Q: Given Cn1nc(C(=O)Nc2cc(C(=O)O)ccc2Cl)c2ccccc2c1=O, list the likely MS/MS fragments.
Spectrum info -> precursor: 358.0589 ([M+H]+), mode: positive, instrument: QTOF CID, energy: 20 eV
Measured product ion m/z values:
130.029 31 "C8H4NO+"
154.006 72 "C7H5ClNO+"
159.056 47
187.051 1000 "C10H7N2O2+"
340.048 82 "C17H11ClN3O3+"
358.058 148 "C17H13ClN3O4+"
